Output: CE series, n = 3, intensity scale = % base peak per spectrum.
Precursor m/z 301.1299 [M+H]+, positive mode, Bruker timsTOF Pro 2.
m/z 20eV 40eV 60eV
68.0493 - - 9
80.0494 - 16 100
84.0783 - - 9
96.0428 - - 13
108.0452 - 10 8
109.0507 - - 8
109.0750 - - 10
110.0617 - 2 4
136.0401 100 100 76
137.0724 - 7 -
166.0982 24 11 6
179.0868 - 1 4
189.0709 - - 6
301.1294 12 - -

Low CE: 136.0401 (C7H6NO2+) most intense. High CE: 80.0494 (C5H6N+) most intense.
- Note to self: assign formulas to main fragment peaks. 166.0982 C8H12N3O+; 136.0401 C7H6NO2+; 108.0452 C6H6NO+; 80.0494 C5H6N+
- Neutral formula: C15H16N4O3
- Proposed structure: C(=O)(c1c(C)ccnc1O)N1CCc2c(ncn(C)c2=O)C1
